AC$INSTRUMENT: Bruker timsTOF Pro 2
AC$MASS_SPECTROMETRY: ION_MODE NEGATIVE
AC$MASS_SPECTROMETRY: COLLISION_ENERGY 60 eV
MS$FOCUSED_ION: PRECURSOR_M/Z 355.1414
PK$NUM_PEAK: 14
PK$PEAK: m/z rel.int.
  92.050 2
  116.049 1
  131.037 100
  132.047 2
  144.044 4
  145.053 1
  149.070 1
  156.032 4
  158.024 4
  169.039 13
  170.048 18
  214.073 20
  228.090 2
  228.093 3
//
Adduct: [M-H]-
Candidate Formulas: C18H20N4O4 (+0.6 ppm), C11H20N10O2S (-1.3 ppm), C11H17F5N8 (-2.7 ppm), C18H25FO4S (+8.2 ppm); 71 CHNOPSFCl formulas within 10 ppm
Formula: C18H20N4O4
Name: 5-methoxy-2-[(2R,6R)-2-methyl-6-(3-methyl-1,2,4-oxadiazol-5-yl)morpholine-4-carbonyl]-1H-indole
Smiles: COc1ccc2[nH]c(C(=O)N3CC(C)OC(c4nc(C)no4)C3)cc2c1
